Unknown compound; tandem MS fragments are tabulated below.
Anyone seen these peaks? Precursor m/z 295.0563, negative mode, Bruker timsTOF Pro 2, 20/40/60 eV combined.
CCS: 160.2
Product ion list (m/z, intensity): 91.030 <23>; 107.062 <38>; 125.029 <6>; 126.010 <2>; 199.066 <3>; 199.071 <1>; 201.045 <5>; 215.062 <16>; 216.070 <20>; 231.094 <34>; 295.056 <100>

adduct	[M-H]-
neutral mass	296.0631
precursor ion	C13H12FN2O3S-
formula	C13H13FN2O3S
smiles	COc1ccc(F)cc1S(=O)(=O)Nc1cccc(C)n1
